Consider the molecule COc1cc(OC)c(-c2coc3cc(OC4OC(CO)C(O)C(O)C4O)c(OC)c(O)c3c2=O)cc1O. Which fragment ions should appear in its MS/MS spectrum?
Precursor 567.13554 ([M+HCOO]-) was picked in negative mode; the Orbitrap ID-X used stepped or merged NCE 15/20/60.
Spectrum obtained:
30-100% at m/z 328.02053; 359.07494 [C18H15O8-]; 329.02846; 521.12892 [C24H25O13-]; 343.04386 [C17H11O8-]; 312.99707; 344.05135 [C17H12O8-].
5-30% at m/z 301.03340 [C15H9O7-]; 314.00469; 300.02555 [C15H8O7-]; 285.03930; 285.00261; 245.04386 [C13H9O5-]; 273.04039; 136.98818.
